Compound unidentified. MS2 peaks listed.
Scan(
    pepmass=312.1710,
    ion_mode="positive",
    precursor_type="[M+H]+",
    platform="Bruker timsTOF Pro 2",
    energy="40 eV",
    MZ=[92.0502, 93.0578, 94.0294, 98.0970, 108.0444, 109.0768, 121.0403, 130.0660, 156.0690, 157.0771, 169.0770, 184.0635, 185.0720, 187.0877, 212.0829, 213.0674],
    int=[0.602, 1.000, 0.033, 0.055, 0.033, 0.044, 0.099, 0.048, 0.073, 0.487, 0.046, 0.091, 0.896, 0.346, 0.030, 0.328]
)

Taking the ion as [M+H]+, the neutral mass is 312.1710 - 1.0073 = 311.1637 Da.
With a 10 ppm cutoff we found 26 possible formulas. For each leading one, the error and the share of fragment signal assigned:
C9H23FN7O2P +0.8 ppm, 79%
C18H21N3O2 +1.1 ppm, 99%
C8H19F2N9O2 +2.4 ppm, 79%
C13H22ClN7 +3.9 ppm, 75%
Top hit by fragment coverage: C18H21N3O2 [+1.1 ppm, RDBE 10]
The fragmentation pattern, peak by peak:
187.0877 C11H11N2O+, loss of C7H11NO
185.0720 C11H9N2O+, loss of C7H13NO
157.0771 C10H9N2+, loss of C8H13NO2
93.0578 C6H7N+, loss of C12H15N2O2
92.0502 C6H6N+, loss of C12H16N2O2
Formula C18H21N3O2 - structure O=C(NC1CCCCC1)c1ncccc1OCc1ccncc1.
